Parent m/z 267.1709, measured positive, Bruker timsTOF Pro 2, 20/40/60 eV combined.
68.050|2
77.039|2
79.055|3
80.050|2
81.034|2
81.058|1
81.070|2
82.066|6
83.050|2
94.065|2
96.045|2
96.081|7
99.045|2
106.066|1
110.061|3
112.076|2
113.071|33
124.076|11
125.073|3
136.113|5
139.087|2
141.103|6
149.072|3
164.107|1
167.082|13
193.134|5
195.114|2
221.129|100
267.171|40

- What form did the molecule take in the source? [M+H]+
- Monoisotopic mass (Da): 266.1630
- Composition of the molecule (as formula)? C14H22N2O3
- Resolved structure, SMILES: CCOC1CC(C(=O)N2CCC3(CNC(=O)C3)C2)C1
- What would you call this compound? 7-(3-ethoxycyclobutanecarbonyl)-2,7-diazaspiro[4.4]nonan-3-one
